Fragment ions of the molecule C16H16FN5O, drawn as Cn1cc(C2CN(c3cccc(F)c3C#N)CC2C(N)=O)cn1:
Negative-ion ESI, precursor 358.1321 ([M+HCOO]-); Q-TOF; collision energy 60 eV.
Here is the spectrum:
strong (>30%): 135.036 [C7H4FN2-]
medium (5-30%): 94.065 [C6H8N-] 115.032 116.028
weak (<5%): 199.055
CCS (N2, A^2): 196.4
